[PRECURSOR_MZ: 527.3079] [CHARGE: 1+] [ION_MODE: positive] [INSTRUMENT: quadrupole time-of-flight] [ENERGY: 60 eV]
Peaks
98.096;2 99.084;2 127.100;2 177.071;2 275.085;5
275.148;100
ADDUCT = [2M+Na]+
FORMULA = C12H20N4O2
SMILES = CCn1ncnc1CNC(=O)C1CCCOC1C
